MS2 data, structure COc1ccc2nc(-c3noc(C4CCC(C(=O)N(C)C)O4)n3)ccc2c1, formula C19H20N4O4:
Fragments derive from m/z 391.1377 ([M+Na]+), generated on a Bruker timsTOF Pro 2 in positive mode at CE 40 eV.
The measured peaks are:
47.038; 5
60.995; 5
72.045; 9 <C3H6NO+>
114.091; 100 <C6H12NO+>
142.086; 47 <C7H12NO2+>
164.066; 42
CCS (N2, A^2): 192.6
